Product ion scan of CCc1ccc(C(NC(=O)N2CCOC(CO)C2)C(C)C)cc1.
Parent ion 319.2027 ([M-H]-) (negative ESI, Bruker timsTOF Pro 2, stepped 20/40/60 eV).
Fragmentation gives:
large | 86.0608, 98.0613, 116.0713, 319.2036
medium | 80.0505, 202.1237
small | 68.0518
CCS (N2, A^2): 181.4
